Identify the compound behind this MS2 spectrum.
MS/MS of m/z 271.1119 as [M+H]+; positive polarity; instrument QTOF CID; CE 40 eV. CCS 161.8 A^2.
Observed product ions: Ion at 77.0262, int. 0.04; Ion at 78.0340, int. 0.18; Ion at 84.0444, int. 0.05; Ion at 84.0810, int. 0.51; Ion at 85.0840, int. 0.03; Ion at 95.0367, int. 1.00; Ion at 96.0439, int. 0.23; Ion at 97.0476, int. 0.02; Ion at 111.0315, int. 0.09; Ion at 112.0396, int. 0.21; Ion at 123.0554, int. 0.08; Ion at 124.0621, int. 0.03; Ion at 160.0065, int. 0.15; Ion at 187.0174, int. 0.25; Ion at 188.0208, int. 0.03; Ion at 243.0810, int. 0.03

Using [M+H]+, the arithmetic 271.1119 - 1.0073 gives 270.1046 Da for M.
Of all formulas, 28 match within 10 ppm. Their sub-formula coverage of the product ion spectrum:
C12H16ClFN4 -0.5 ppm, 86%
C10H12F2N6O +2.1 ppm, 90%
C12H18N2O3S +3.0 ppm, 97%
C7H19ClN6OS +6.2 ppm, 78%
Of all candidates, C12H18N2O3S explains the product ions best (+3.0 ppm, RDBE 5).
Which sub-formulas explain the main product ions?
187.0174 C6H7N2O3S+, loss of C6H12
160.0065 C5H6NO3S+, loss of C7H13N
95.0367 C5H5NO+, loss of C7H14NO2S
84.0810 C5H10N+, loss of C7H9NO3S
78.0340 C5H4N+, loss of C7H15NO3S
Correct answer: c1cc(OCC)ncc1S(=O)(=O)N(C)CC(=C)C with formula C12H18N2O3S
